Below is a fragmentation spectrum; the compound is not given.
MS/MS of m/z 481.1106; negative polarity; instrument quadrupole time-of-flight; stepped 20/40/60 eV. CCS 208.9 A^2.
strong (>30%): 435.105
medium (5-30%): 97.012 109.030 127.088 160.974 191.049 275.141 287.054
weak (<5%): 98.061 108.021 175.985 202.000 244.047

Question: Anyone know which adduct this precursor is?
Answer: [M+HCOO]-
Question: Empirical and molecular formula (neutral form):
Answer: C20H24N2O5S2
Question: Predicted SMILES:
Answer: O1CC(CNC(=O)C2CCCN(S(=O)(=O)c3ccc(C)s3)C2)Oc2ccccc21
